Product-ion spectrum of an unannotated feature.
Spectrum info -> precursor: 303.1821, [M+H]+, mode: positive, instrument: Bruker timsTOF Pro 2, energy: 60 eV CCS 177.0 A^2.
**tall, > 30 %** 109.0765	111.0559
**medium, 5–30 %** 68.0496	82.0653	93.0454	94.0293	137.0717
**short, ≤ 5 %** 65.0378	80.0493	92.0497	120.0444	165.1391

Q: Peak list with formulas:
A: 137.0717 C7H9N2O+; 111.0559 C5H7N2O+; 109.0765 C6H9N2+; 94.0293 C5H4NO+; 93.0454 C5H5N2+; 92.0497 C6H6N+; 68.0496 C4H6N+
Q: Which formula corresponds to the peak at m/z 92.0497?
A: C6H6N+
Q: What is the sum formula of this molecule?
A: C16H22N4O2
Q: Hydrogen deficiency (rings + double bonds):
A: 8
Q: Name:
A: 2-[3,5-dimethyl-1-(2-methylpropyl)-1H-pyrazol-4-yl]-N-(3-hydroxypyridin-2-yl)acetamide
Q: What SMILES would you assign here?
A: Cc1nn(CC(C)C)c(C)c1CC(=O)Nc1ncccc1O
